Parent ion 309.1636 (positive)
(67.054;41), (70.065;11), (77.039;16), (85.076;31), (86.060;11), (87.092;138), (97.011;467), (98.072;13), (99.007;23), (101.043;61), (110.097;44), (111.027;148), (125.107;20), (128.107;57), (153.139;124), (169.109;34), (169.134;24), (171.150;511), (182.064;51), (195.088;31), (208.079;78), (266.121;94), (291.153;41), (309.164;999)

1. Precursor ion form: [M+H]+
2. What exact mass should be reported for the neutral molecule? 308.1558
3. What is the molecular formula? C16H24N2O2S
4. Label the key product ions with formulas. 171.150 C9H19N2O+; 153.139 C9H17N2+; 111.027 C6H7S+; 97.011 C5H5S+; 87.092 C4H11N2+
5. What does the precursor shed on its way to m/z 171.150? C7H6OS
6. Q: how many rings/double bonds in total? 6
7. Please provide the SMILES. C1CC(O)C(N2CCN(C(=O)CCc3ccsc3)CC2)C1
8. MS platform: Bruker timsTOF Pro 2
9. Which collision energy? stepped 20/40/60 eV
10. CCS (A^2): 169.2
